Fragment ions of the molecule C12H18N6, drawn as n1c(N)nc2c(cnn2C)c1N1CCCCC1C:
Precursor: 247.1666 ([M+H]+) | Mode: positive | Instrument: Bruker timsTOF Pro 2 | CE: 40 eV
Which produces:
> 30 %: 177.089 [C7H9N6+] 148.063 [C6H6N5+] 165.089 [C6H9N6+] 247.167 [C12H19N6+]
5–30 %: 123.067 164.081 [C6H8N6+]
